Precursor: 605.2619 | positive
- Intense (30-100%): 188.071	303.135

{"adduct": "[2M+H]+", "formula": "C16H18N2O4", "precursor_ion": "C32H37N4O8+", "fragments": "303.135 C16H19N2O4+, 188.071 C11H10NO2+", "smiles": "CC(=O)N1CCc2cc(C(=O)N3CCC(C(=O)O)C3)ccc21", "name": "1-(1-acetyl-2,3-dihydro-1H-indole-5-carbonyl)pyrrolidine-3-carboxylic acid", "instrument": "Bruker timsTOF Pro 2", "collision_energy": "40 eV", "ccs": "223.0"}
